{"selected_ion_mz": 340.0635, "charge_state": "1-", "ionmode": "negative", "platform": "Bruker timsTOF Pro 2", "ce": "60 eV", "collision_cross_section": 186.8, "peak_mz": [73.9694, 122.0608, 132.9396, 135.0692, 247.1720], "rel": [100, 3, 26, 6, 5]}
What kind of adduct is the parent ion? [M-H]-. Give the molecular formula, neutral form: C13H16ClN5O2S. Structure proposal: CN(Cc1nnc2n1CCCCC2)C(=O)c1snc(O)c1Cl.
